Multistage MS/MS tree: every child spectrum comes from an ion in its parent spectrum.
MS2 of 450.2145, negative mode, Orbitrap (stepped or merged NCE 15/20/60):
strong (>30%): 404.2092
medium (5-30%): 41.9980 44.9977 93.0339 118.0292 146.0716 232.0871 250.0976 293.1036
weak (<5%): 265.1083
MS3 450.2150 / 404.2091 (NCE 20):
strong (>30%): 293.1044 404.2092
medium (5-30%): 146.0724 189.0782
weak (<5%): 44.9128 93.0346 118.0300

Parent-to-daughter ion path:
C24H28N5O4-, minus CH2O2 gives C23H26N5O2-
adduct: [M+HCOO]-
formula: C23H27N5O2
smiles: Cc1cc(C(=O)NC2CC3(CCN(C)CC3)Oc3ccccc32)c2c(C)[nH]nc2n1
